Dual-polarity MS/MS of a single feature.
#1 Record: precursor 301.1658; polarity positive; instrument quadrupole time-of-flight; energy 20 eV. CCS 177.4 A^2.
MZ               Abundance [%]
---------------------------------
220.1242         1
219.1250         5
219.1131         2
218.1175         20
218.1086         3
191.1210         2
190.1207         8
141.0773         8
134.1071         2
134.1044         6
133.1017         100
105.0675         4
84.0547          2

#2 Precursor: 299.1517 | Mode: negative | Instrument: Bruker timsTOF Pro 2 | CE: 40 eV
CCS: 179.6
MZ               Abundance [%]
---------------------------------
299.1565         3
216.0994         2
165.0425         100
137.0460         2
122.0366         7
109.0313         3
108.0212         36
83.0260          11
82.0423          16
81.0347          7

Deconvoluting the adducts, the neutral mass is 300.1585 from 301.1658 as [M+H]+; 300.1590 from 299.1517 as [M-H]-.
What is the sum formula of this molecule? C16H20N4O2. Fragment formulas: from the [M+H]+ precursor, 218.1175 C13H16NO2+, 190.1207 C12H16NO+, 141.0773 C5H9N4O+, 133.1017 C10H13+. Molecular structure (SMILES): Cc1ccc(C(C)(C)C(=O)NCC(=O)Nc2cn[nH]c2)cc1.
